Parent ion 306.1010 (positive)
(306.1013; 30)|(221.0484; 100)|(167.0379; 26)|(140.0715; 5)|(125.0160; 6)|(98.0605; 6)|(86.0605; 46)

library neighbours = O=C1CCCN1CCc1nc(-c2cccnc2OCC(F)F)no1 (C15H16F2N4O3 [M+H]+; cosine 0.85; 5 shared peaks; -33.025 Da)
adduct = [M+H]+
candidate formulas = C12H19NO6S (+1.4 ppm), C15H16ClN3O2 (+2.0 ppm), C13H12F5N3 (-4.6 ppm), C10H13F6N3O (-8.4 ppm), C12H16FNO7 (+8.7 ppm); 50 CHNOPSFCl formulas within 10 ppm
formula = C15H16ClN3O2
fragments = 221.0484 C11H10ClN2O+; 167.0379 C8H8ClN2+; 125.0160 C7H6Cl+; 98.0605 C5H8NO+; 86.0605 C4H8NO+
smiles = O=C1CCCN1CCc1nc(Cc2cccc(Cl)c2)no1
instrument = Bruker timsTOF Pro 2
collision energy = 20 eV
ccs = 166.5
